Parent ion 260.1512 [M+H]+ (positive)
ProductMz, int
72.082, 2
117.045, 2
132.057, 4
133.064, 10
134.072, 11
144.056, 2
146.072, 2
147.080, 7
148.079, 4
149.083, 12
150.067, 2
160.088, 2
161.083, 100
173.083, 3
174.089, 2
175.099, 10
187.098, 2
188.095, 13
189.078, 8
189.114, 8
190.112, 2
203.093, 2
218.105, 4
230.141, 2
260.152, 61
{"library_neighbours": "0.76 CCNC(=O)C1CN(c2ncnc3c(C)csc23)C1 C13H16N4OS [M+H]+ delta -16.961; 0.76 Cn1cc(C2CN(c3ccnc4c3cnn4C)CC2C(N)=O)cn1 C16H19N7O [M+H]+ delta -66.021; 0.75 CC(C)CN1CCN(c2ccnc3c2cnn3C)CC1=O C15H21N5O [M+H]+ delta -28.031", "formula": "C13H17N5O", "precursor_ion": "C13H18N5O+", "fragments": "218.105 C10H12N5O+; 189.114 C10H13N4+; 189.078 C9H9N4O+; 188.095 C9H10N5+; 175.099 C9H11N4+; 161.083 C8H9N4+; 149.083 C7H9N4+; 134.072 C7H8N3+", "groups": "lactam, pyridine, piperazine, pyrazole", "smiles": "N1(c2ccnc3c2cnn3C)CC(=O)N(C)C(C)C1", "name": "1,6-dimethyl-4-{1-methyl-1H-pyrazolo[3,4-b]pyridin-4-yl}piperazin-2-one", "instrument": "Bruker timsTOF Pro 2", "collision_energy": "40 eV", "ccs": "159.5"}
